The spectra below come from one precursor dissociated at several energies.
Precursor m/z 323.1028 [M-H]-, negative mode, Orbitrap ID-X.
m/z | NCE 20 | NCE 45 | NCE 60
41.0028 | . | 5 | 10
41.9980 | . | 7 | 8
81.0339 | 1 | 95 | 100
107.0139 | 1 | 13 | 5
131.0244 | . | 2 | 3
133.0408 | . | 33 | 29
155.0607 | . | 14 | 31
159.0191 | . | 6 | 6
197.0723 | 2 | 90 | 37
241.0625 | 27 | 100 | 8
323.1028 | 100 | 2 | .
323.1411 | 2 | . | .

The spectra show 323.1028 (C18H15N2O4-) as the strongest signal at low energy, with 81.0339 (C5H5O-) taking its place at high energy.
{"fragments": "241.0625 C13H9N2O3-, 197.0723 C12H9N2O-, 155.0607 C10H7N2-, 133.0408 C7H5N2O-, 107.0139 C6H3O2-, 81.0339 C5H5O-", "formula": "C18H16N2O4", "smiles": "Cc1ccc(C(=O)Nc2ccccc2NC(=O)c2ccc(C)o2)o1"}
